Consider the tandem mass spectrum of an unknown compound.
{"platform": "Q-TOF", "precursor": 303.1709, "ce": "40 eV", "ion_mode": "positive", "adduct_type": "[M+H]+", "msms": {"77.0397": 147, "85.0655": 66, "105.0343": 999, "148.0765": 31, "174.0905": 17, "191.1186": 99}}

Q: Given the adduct [M+H]+, what is the neutral mass? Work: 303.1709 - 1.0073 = 302.1636 Da.
Mass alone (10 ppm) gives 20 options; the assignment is C17H22N2O3, error +1.9 ppm, RDBE 8.
Observed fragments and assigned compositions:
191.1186 C11H15N2O+, loss of C6H8O2
148.0765 C9H10NO+, loss of C8H13NO2
105.0343 C7H5O+, loss of C10H18N2O2; benzoyl
85.0655 C5H9O+, loss of C12H14N2O2
77.0397 C6H5+, loss of C11H18N2O3; phenyl
Cleaved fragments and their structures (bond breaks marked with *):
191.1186 *N1CCN(C(=O)c2ccccc2)CC1
105.0343 *C(=O)c1ccccc1
85.0655 *C1CCOCC1
77.0397 *c1ccccc1
Correct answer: O=C(c1ccccc1)N1CCN(C(=O)C2CCOCC2)CC1 with formula C17H22N2O3
